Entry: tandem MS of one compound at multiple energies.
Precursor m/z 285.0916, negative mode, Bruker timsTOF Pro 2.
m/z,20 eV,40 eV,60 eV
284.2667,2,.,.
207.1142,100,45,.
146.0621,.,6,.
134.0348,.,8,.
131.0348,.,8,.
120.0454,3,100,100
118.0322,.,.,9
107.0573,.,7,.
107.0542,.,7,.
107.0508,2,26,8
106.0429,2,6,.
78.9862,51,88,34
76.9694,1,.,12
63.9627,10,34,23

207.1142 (C11H15N2O2-) rules the low-energy spectrum, and 120.0454 (C7H6NO-) rules the high-energy one.
Which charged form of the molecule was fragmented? [M-H]-
Which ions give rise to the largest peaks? 207.1142 C11H15N2O2-, 120.0454 C7H6NO-, 107.0508 C7H7O-, 78.9862 CH3O2S-, 76.9694 CHO2S-, 63.9627 O2S-
Chemical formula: C12H18N2O4S
Which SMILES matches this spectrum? CN(CC(=O)NCc1ccc(OC)cc1)S(C)(=O)=O
Record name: N-[(4-methoxyphenyl)methyl]-2-(N-methylmethanesulfonamido)acetamide
